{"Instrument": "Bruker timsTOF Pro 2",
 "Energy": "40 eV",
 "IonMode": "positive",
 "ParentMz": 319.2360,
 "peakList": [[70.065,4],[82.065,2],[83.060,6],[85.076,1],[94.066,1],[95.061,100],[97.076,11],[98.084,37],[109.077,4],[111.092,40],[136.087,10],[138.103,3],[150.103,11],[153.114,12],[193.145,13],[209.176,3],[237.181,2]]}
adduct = [M+H]+
neutral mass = 318.2280
formula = C15H26N8
fragments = 193.145 C10H17N4+; 153.114 C7H13N4+; 111.092 C6H11N2+; 98.084 C5H10N2+; 95.061 C5H7N2+
smiles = CCCCn1nnnc1CN1CCN(Cc2nccn2C)CC1
